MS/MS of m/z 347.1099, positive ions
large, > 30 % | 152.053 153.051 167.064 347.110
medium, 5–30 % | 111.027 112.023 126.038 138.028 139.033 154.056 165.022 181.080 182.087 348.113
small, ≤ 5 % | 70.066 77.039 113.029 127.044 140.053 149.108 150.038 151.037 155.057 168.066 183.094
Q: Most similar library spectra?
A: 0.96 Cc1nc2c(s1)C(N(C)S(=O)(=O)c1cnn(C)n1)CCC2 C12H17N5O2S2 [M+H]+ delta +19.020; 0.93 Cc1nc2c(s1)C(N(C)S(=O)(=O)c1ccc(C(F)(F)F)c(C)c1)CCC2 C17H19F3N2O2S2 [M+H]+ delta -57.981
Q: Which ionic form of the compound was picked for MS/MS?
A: [M+H]+
Q: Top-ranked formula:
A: C14H22N2O4S2
Q: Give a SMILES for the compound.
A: COC(=O)C(C)CS(=O)(=O)N(C)C1CCCc2nc(C)sc21
Q: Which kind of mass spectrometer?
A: Bruker timsTOF Pro 2
Q: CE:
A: stepped 20/40/60 eV
Q: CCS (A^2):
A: 176.7
